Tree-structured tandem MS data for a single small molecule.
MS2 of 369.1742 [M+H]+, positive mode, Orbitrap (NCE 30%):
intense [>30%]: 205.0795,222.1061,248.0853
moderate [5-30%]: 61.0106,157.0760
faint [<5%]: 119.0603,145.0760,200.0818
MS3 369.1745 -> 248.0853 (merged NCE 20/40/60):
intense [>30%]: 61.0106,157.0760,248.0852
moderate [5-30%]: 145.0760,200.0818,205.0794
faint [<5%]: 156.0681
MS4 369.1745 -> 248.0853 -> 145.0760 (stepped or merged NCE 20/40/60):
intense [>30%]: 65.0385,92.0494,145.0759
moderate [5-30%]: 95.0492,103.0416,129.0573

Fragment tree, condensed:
C20H25N4OS+ -(C8H11N)-> C12H14N3OS+ -(C3H5NOS)-> C9H9N2+
FORMULA	C20H24N4OS
SMILES	CSCCC(NC(=O)NCCc1ccccc1)c1nc2ccccc2[nH]1
